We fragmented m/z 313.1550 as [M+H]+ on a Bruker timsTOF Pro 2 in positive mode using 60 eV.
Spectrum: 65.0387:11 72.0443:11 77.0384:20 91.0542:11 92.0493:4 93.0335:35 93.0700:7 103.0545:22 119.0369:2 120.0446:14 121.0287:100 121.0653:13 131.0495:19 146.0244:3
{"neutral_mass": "312.1474", "diagnostic_ions": "77.0384 = phenyl", "formula": "C18H20N2O3", "groups": "amide; benzene ring", "smiles": "CCOc1ccccc1C(=O)Nc1ccc(C(=O)N(C)C)cc1", "name": "N-[4-(dimethylcarbamoyl)phenyl]-2-ethoxybenzamide"}
